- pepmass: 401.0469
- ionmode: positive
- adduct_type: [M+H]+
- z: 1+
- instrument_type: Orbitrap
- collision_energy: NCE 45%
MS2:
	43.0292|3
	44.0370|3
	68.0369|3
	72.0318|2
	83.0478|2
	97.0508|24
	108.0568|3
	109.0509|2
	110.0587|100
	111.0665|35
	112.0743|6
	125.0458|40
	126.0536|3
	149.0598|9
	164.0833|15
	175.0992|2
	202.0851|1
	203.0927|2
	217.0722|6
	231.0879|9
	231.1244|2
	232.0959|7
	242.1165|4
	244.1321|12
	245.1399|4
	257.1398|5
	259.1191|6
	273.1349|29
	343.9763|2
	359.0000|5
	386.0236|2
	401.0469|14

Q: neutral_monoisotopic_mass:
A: 400.0396
Q: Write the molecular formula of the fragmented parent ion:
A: C14H18IN4O2+
Q: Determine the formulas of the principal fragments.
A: 273.1349 C14H17N4O2+; 244.1321 C13H16N4O+; 231.0879 C11H11N4O2+; 164.0833 C10H12O2+; 125.0458 C4H5N4O+; 111.0665 C4H7N4+; 110.0587 C4H6N4+; 97.0508 C3H5N4+
Q: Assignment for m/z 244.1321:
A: C13H16N4O+
Q: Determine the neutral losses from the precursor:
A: HI (hydrogen iodide) to 273.1349
Q: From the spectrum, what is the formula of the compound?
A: C14H17IN4O2
Q: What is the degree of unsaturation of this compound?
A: 8
Q: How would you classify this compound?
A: Ethers
Q: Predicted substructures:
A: methoxy, aniline nitrogen, benzene ring, pyrimidine
Q: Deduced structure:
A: COc1cc(C(C)C)c(Oc2cnc(N)nc2N)cc1I
